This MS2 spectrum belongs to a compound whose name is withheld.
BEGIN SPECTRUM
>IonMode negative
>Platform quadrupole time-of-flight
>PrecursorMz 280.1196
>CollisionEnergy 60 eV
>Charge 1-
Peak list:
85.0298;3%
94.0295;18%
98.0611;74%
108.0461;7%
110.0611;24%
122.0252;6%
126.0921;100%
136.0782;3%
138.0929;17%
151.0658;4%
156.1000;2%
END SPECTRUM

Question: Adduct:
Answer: [M-H]-
Question: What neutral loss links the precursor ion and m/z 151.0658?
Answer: C6H9O3
Question: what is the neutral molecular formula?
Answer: C14H19NO5
Question: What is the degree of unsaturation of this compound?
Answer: 6
Question: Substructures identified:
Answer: carboxylic acid, amide, furan
Question: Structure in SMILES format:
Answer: CCC1OCCC1C(=O)N(C)Cc1ccc(C(=O)O)o1
